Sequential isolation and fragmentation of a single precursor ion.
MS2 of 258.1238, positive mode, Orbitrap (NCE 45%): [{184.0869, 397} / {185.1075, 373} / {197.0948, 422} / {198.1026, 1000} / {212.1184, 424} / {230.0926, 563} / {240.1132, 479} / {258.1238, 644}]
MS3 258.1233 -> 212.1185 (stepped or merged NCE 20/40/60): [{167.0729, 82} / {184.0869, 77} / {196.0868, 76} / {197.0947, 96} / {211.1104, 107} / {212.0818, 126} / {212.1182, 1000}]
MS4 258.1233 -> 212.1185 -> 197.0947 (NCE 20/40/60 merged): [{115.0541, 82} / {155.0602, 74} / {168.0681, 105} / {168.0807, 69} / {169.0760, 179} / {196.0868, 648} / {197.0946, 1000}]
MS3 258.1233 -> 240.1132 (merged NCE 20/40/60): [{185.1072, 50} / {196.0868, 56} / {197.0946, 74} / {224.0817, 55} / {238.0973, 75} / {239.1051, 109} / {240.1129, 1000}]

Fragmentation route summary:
C14H16N3O2+ -(CH2O2)-> C13H14N3+ -(CH3)-> C12H11N3+
C14H16N3O2+ -(H2O)-> C14H14N3O+
What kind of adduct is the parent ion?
[M+H]+
Write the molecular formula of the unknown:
C14H15N3O2
Q: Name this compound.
3,6-Dicyclopropyl-1-methyl-1H-pyrazolo[3,4-b]pyridine-4-carboxylic acid
Annotation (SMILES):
Cn1nc(C2CC2)c2c(C(=O)O)cc(C3CC3)nc21
